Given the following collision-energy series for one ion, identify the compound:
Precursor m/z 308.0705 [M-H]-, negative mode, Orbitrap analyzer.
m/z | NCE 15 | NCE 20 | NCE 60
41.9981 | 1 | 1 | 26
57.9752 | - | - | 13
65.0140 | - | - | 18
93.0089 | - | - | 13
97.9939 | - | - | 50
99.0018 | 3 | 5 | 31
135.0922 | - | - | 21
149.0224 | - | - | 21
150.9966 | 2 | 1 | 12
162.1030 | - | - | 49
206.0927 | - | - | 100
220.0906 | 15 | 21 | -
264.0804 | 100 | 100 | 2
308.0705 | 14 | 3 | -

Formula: C13H15N3O4S
Smiles: CC(C)CC(NC(=O)c1cnc2sccn2c1=O)C(=O)O
